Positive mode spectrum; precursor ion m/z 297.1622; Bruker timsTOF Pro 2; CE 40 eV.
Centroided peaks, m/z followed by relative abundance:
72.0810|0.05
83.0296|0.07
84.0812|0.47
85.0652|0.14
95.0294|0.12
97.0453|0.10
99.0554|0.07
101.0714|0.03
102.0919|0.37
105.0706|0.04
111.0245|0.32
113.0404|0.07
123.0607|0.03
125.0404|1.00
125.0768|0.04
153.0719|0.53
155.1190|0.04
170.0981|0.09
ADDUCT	[M+H]+
PRECURSOR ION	C15H22FN2O3+
FRAGMENTS	153.0719 C9H10FO+, 125.0404 C7H6FO+, 84.0812 C5H10N+
FORMULA	C15H21FN2O3
RDBE	6
GROUPS	urea; benzene ring; aryl fluoride
NAME	1-[1-(4-fluorophenoxy)propan-2-yl]-3-(2-methyloxolan-3-yl)urea
SMILES	CC(COc1ccc(F)cc1)NC(=O)NC1CCOC1C
